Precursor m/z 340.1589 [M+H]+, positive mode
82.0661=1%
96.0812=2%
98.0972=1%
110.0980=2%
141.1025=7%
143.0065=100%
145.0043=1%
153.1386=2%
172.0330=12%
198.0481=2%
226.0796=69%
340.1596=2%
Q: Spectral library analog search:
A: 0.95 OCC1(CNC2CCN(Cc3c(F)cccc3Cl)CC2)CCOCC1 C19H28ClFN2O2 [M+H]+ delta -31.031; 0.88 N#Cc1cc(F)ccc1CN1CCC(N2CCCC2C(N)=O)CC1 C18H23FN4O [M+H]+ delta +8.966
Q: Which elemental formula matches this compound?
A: C17H23ClFN3O
Q: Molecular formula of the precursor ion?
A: C17H24ClFN3O+
Q: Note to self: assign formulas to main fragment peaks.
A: 226.0796 C12H14ClFN+, 172.0330 C8H8ClFN+, 143.0065 C7H5ClF+, 141.1025 C7H13N2O+
Q: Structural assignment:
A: NC(=O)C1CCCN1C1CCN(Cc2cc(F)ccc2Cl)CC1
Q: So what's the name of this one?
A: 1-{1-[(2-chloro-5-fluorophenyl)methyl]piperidin-4-yl}pyrrolidine-2-carboxamide
Q: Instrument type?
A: Bruker timsTOF Pro 2
Q: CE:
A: 40 eV
Q: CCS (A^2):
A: 171.1
